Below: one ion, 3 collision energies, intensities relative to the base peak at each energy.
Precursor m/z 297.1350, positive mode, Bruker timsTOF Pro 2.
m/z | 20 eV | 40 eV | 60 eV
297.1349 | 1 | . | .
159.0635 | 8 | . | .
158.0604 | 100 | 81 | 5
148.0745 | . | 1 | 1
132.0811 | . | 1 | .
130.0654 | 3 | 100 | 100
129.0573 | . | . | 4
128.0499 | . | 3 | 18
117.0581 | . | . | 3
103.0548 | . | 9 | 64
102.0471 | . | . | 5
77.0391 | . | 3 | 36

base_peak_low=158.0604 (C10H8NO+); base_peak_high=130.0654 (C9H8N+)
1. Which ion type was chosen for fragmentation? [M+H]+
2. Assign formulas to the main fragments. 158.0604 C10H8NO+, 130.0654 C9H8N+, 128.0499 C9H6N+, 77.0391 C6H5+
3. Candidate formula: C16H16N4O2
4. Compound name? N-[cyclopropyl(1,2,4-oxadiazol-3-yl)methyl]-1-methyl-1H-indole-4-carboxamide
5. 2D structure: Cn1ccc2c(C(=O)NC(c3ncon3)C3CC3)cccc21
